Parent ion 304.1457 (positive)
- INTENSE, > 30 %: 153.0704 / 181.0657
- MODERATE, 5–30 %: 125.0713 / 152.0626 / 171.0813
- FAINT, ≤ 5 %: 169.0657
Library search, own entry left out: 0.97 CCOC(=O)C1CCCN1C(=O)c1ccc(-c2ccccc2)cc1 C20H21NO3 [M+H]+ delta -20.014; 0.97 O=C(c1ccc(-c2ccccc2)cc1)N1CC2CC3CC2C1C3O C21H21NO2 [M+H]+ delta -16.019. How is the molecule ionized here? [M+H]+. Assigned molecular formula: C19H17N3O. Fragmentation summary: 181.0657 C13H9O+; 153.0704 C12H9+; 152.0626 C12H8+. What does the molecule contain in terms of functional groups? amide; benzene ring; pyrimidine. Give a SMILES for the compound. Cc1cc(C)nc(NC(=O)c2ccc(-c3ccccc3)cc2)n1. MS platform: Orbitrap ID-X. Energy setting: 60% (normalized).
